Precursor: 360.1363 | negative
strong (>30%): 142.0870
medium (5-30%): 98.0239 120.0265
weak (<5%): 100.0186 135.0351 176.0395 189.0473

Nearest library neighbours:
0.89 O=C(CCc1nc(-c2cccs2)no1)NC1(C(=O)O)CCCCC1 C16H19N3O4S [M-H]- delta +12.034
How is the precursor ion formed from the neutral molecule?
[M-H]-
Candidate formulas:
C18H20FN3O4 (-0.6 ppm), C13H23N5O5S (+4.4 ppm), C18H20F5NO (-8.1 ppm); 81 CHNOPSFCl formulas within 10 ppm
Molecular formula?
C18H20FN3O4
What's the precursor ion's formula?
C18H19FN3O4-
Label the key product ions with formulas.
189.0473 C10H6FN2O-, 142.0870 C7H12NO2-, 98.0239 C4H4NO2-
Resolved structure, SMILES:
O=C(CCc1nc(-c2ccc(F)cc2)no1)NC1(C(=O)O)CCCCC1
MS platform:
Bruker timsTOF Pro 2
CE:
60 eV
Collision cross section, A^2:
188.7
